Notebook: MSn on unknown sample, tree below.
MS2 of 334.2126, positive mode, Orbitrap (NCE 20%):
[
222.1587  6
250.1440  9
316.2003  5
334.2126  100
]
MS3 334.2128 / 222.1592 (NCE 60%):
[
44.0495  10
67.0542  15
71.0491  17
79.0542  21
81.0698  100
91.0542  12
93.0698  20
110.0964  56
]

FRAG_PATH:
C18H28N3O3+, minus C6H8O2 gives C12H20N3O+
Adduct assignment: [M+H]+
Give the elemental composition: C18H27N3O3
Connectivity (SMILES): CC(C)c1noc(C23CCCC2CN(CC2(CC(=O)O)CC2)C3)n1
